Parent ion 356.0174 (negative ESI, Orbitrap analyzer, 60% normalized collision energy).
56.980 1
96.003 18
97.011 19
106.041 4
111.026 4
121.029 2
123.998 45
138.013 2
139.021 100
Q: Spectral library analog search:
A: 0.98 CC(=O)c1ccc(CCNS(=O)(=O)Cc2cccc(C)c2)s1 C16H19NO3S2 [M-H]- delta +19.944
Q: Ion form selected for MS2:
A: [M-H]-
Q: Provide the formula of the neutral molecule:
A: C15H16ClNO3S2
Q: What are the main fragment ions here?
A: 139.021 C7H7OS-, 123.998 C6H4OS-, 97.011 C5H5S-
Q: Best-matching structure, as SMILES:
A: CC(=O)c1ccc(CCNS(=O)(=O)c2cccc(Cl)c2C)s1
